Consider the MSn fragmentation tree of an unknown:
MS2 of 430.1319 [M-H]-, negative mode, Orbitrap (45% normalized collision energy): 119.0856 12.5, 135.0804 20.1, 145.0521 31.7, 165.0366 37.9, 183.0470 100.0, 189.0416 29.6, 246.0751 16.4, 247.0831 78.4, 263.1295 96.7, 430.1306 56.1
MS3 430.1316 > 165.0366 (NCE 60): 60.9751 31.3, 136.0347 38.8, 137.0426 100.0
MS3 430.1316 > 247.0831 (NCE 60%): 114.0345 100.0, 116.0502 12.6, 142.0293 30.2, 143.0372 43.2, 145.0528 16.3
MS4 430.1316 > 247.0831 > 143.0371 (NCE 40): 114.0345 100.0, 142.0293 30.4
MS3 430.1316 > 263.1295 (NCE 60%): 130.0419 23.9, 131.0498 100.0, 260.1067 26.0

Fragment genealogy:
C22H24NO6S- -(C9H11O2S)-> C13H13NO4- -(C4H8O3)-> C9H5NO-
1. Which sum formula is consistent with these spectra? C22H25NO6S
2. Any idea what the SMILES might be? c1cc2oc(C)c(C(=O)OCCOC)c2cc1NS(=O)(=O)c1c(C)cc(C)cc1C
